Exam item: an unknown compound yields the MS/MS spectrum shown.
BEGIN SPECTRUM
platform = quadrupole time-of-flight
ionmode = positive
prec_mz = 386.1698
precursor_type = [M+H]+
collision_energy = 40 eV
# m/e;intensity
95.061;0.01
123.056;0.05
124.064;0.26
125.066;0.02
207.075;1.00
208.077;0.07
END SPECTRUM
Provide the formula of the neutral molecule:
C18H22F3N3O3
Anyone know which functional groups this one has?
tertiary amine, benzene ring, pyrazole, trifluoromethyl
Please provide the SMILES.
CCN(Cc1ccc2c(c1)OCO2)Cc1c(C)nn(C)c1OCC(F)(F)F
